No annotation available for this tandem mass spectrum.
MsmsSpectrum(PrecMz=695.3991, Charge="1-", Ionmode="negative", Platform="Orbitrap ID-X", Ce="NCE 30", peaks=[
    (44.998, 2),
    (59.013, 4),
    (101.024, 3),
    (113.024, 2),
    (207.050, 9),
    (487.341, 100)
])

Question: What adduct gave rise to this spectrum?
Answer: [M+HCOO]-
Question: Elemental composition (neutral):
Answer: C36H58O10
Question: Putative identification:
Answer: Arjunglucoside II
Question: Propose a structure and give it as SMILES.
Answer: CC1(C)CCC2(C(=O)OC3OC(CO)C(O)C(O)C3O)CCC3(C)C(=CCC4C5(C)CC(O)C(O)C(C)(CO)C5CCC43C)C2C1
Question: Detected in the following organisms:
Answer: Combretum quadrangulare, Terminalia engleri and 5 more
